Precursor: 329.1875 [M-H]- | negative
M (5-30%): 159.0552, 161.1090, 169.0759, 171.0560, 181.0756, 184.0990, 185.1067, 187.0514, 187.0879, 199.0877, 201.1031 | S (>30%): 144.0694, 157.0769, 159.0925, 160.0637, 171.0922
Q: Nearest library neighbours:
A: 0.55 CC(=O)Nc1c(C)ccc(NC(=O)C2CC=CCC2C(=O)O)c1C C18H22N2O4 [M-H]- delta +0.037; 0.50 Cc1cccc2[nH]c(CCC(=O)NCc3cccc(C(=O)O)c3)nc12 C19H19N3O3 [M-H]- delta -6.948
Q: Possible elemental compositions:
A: C11H28ClFN6O2 (+0.4 ppm), C19H26N2O3 (+1.3 ppm), C15H30F3O2P (+3.7 ppm), C18H31ClO3 (-4.2 ppm), C19H26F4 (-6.9 ppm); 25 CHNOPSFCl formulas within 10 ppm
Q: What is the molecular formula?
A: C19H26N2O3
Q: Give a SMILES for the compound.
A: CC(=O)Nc1ccc(C)c2c1CCCN2C(=O)C1CC(C)CCO1
Q: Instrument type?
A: Bruker timsTOF Pro 2
Q: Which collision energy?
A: 60 eV
Q: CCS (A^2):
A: 182.2
